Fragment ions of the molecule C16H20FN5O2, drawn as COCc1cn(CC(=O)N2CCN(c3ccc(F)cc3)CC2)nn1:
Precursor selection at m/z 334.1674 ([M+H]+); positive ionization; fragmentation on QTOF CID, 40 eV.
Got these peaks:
{"ms2": [[150.0719,100,"C9H9FN+"],[98.0608,87,"C5H8NO+"],[178.0903,82,"C10H11FN2+"],[138.0716,50,"C8H9FN+"],[179.0984,40,"C10H12FN2+"],[122.0409,32,"C7H5FN+"],[124.0569,22,"C7H7FN+"],[181.1145,19,"C10H14FN2+"],[177.0849,16,"C10H10FN2+"],[151.0665,16,"C8H8FN2+"],[162.0723,15,"C10H9FN+"],[137.0647,14,"C8H8FN+"],[178.0674,12,"C10H9FNO+"],[164.0872,12,"C10H11FN+"],[191.0989,11,"C11H12FN2+"],[165.0829,10,"C9H10FN2+"],[207.0934,10,"C11H12FN2O+"],[135.0485,9,"C8H6FN+"]]}
